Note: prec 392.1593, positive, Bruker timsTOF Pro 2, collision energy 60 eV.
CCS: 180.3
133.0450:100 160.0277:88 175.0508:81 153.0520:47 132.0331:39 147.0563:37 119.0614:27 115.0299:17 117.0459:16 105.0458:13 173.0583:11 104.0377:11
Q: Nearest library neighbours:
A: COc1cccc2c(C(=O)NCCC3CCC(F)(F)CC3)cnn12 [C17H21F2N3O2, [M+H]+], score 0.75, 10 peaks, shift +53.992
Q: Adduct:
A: [M+H]+
Q: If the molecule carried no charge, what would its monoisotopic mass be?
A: 391.1508
Q: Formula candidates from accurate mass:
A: C14H25N5O6S (-1.4 ppm), C14H22F5N3O4 (-2.6 ppm), C20H20F3N3O2 (+3.2 ppm), C15H29F3NO3PS (-9.6 ppm); 112 CHNOPSFCl formulas within 10 ppm
Q: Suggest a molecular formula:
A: C20H20F3N3O2
Q: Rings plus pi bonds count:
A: 11
Q: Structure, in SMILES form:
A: CCN(CCc1ccc(C(F)(F)F)cc1)C(=O)c1cnn2c(OC)cccc12
